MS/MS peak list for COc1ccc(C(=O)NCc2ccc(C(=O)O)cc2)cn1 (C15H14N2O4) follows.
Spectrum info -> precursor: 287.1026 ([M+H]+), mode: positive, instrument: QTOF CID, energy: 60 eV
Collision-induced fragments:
107.0495:999[C7H7O+] 77.0389:306[C6H5+] 109.0524:300[C6H7NO+] 78.0342:200[C5H4N+] 135.0443:199[C8H7O2+] 122.0240:156[C6H4NO2+] 94.0290:123[C5H4NO+] 136.0417:109[C7H6NO2+] 79.0545:96[C6H7+] 95.0129:75 80.0501:72[C5H6N+] 77.0265:54[C5H3N+] 93.0210:46[C5H3NO+] 135.0563:42[C7H7N2O+] 89.0390:41[C7H5+]
